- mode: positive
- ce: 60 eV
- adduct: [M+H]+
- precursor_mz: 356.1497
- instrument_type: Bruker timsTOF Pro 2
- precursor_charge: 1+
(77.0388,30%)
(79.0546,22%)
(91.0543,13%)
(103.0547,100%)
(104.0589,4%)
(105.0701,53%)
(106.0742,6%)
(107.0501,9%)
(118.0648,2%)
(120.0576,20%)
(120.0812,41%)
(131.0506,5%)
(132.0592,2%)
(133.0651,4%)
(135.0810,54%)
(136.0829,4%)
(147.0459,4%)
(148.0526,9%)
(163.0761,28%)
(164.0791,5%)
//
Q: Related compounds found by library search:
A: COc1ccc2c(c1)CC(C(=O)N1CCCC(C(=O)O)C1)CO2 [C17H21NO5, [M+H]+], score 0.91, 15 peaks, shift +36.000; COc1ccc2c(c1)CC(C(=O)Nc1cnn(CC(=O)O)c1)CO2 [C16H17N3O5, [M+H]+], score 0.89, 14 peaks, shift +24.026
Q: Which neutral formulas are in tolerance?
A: C11H23FN5O5P (+1.0 ppm), C20H21NO5 (+1.3 ppm), C12H25N3O7S (+3.1 ppm), C13H19ClFN9 (-3.3 ppm), C13H21F4N5S (-8.3 ppm); 63 CHNOPSFCl formulas within 10 ppm
Q: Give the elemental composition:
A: C20H21NO5
Q: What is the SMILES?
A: COc1ccc2c(c1)CC(C(=O)NCC(C(=O)O)c1ccccc1)CO2
Q: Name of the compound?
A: 3-[(6-methoxy-3,4-dihydro-2H-1-benzopyran-3-yl)formamido]-2-phenylpropanoic acid
